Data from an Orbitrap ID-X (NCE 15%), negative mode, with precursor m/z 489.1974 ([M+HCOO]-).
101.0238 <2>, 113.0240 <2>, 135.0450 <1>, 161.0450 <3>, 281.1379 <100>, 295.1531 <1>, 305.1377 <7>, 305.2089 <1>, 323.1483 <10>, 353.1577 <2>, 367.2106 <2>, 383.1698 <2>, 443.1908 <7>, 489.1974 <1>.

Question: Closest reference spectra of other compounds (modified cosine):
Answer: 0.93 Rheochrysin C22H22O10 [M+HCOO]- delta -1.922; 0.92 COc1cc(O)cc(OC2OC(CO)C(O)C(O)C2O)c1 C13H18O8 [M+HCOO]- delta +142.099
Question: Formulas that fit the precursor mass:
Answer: C21H32O10 (-0.8 ppm), C23H26F6N2 (-1.8 ppm), C18H29F5N4OS (+2.2 ppm), C17H35Cl2FN6S (-2.9 ppm), C17H34ClFN4O4S (+4.2 ppm); 81 CHNOPSFCl formulas within 5 ppm
Question: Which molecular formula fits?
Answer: C21H32O10
Question: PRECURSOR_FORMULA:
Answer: C22H33O12-
Question: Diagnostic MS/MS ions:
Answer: 113.0240 = hexuronic-acid or hexose ring fragment
Question: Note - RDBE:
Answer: 6
Question: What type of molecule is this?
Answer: Prenol lipids / Sesquiterpenoids
Question: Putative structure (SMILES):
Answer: C1C(O)CC2(C)COC1(C)C2(O)C=CC(C)=CC(=O)OC1OC(CO)C(O)C(O)C1O
